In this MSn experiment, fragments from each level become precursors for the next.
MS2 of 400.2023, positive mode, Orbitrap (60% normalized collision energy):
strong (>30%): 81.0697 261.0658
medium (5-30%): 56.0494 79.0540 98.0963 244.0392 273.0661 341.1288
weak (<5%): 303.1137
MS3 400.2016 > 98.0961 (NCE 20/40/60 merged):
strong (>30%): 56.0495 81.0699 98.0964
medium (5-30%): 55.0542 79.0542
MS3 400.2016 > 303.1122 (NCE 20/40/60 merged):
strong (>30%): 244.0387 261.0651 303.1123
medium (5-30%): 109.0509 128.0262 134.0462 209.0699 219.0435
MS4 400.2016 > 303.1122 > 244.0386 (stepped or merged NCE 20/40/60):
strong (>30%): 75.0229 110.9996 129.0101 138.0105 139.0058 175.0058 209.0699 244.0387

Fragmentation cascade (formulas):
C20H27ClN7+ -(C14H15ClN6)-> C6H12N+
C20H27ClN7+ -(C6H11N)-> C14H16ClN6+ -(C3H9N)-> C11H7ClN5+
Q: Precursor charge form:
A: [M+H]+
Q: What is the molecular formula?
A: C20H26ClN7
Q: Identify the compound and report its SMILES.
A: CC(C)n1cnc2c(Nc3cccc(Cl)c3)nc(NC3CCCCC3N)nc21
